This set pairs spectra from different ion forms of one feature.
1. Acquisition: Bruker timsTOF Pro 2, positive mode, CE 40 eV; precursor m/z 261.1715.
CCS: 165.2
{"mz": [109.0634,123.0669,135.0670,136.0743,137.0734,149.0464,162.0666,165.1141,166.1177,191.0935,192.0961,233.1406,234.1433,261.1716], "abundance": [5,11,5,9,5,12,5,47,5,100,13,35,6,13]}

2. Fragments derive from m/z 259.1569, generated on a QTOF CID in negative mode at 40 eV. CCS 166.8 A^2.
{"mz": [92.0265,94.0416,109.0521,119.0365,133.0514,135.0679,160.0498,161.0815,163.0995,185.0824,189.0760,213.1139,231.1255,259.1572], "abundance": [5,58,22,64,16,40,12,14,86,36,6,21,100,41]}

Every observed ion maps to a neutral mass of 260.1642 from 261.1715 as [M+H]+; 260.1642 from 259.1569 as [M-H]-.
What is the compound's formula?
C14H20N4O
What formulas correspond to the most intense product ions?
from the [M-H]- precursor, 185.0824 C10H9N4-; 135.0679 C6H7N4-; 119.0365 C5H3N4-; 109.0521 C4H5N4-; 94.0416 C4H4N3-
Structural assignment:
O=C(CC1CCC1)Nc1cncnc1N1CCCC1
